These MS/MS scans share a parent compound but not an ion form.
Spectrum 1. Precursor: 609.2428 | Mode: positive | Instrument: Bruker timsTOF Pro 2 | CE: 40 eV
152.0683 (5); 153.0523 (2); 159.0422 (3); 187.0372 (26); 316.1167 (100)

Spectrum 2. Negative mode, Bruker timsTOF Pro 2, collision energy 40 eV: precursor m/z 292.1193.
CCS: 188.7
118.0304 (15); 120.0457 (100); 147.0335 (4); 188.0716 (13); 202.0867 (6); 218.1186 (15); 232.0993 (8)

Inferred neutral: 293.1268 from 609.2428 as [2M+Na]+, 293.1266 from 292.1193 as [M-H]-
formula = C15H19NO5
fragments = from the [2M+Na]+ precursor, 316.1167 C15H19NNaO5+, 187.0372 C9H8NaO3+, 159.0422 C8H8NaO2+, 152.0683 C6H11NNaO2+
smiles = C(NC(=O)C1CCCOC1)(C(=O)O)c1ccc(OC)cc1
